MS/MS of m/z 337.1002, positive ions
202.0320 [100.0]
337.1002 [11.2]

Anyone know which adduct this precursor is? [M+H]+
State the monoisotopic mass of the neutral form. 336.0932
Molecular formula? C19H16N2O2S
Identify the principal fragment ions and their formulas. 202.0320 C11H8NOS+
Functional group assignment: amide; ketone; thioether; benzene ring; pyridine
Connectivity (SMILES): CC(=O)c1ccc(NC(=O)CSc2nccc3ccccc23)cc1
MS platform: Orbitrap ID-X
Energy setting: NCE 15%
